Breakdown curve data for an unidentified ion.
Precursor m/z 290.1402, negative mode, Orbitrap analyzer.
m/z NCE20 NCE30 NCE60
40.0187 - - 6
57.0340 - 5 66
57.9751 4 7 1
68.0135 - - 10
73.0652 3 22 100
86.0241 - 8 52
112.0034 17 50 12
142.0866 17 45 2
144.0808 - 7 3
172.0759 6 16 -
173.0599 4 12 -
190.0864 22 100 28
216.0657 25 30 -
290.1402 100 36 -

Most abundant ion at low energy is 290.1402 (C16H20NO4-); at high energy it is 73.0652 (C4H9O-).
Fragmented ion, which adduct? [M-H]-
Fragmentation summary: 216.0657 C12H10NO3-, 190.0864 C11H12NO2-, 173.0599 C11H9O2-, 172.0759 C11H10NO-, 142.0866 C7H12NO2-, 112.0034 C4H2NO3-, 86.0241 C3H4NO2-, 73.0652 C4H9O-
So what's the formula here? C16H21NO4
Elucidated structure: C1(C(=O)O)CC(c2ccccc2)CN1C(=O)OC(C)(C)C
